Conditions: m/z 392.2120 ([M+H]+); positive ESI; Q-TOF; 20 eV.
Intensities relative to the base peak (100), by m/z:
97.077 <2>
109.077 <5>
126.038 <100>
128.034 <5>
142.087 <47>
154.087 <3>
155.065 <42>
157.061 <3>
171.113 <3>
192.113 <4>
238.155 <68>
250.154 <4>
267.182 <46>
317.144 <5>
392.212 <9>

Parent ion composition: C19H30N5O2S+
Q: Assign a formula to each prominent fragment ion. 317.144 C16H21N4OS+, 267.182 C13H23N4O2+, 238.155 C12H20N3O2+, 192.113 C10H14N3O+, 155.065 C7H11N2S+, 142.087 C7H12NO2+, 126.038 C6H8NS+, 109.077 C6H9N2+
What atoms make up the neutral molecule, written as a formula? C19H29N5O2S
DBE: 8
Which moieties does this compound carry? lactam; methoxy; secondary amine; pyrazole; thiazole
Inferred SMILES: COCCN1C(=O)CC(CNCc2sc(C)nc2C)C1c1cnn(C)c1C
